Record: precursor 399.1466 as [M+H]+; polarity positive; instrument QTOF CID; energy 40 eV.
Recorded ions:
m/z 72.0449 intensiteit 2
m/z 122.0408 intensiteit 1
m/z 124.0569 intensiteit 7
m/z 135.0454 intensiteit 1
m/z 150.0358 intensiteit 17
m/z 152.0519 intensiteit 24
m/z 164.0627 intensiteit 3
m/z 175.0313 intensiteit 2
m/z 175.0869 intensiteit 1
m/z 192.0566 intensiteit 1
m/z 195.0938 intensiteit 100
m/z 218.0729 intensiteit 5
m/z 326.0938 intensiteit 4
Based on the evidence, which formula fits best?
C20H19FN4O4
Report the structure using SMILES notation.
CN(C)C(=O)c1cc(NCc2noc(C3COc4ccccc4O3)n2)ccc1F
